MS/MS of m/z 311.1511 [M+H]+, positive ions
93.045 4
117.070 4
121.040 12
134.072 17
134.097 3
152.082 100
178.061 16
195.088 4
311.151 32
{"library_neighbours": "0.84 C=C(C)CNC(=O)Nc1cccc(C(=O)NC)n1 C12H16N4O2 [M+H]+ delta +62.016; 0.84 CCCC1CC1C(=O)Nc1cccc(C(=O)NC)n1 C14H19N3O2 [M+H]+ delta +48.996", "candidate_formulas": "C8H20FN8O2P (+2.4 ppm), C17H18N4O2 (+2.7 ppm), C14H24F2O3S (+7.7 ppm); 32 CHNOPSFCl formulas within 10 ppm", "formula": "C17H18N4O2", "precursor_ion": "C17H19N4O2+", "smiles": "CNC(=O)c1cccc(NC(=O)NC2Cc3ccccc3C2)n1", "instrument": "Bruker timsTOF Pro 2", "collision_energy": "20 eV", "ccs": "176.4"}
